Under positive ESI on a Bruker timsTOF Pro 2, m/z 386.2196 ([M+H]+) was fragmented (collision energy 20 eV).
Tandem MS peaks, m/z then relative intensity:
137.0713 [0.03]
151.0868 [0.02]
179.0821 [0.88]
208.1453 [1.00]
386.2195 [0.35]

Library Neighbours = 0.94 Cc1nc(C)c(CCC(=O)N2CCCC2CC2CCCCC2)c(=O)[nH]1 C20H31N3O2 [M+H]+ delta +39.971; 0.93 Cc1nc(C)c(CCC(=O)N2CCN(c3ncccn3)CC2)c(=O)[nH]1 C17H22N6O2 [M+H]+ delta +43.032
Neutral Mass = 385.2114
Formula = C20H27N5O3
Fragments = 208.1453 C11H18N3O+, 179.0821 C9H11N2O2+
Smiles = CCOc1cccc(N2CCN(C(=O)CCc3c(C)nc(C)[nH]c3=O)CC2)n1
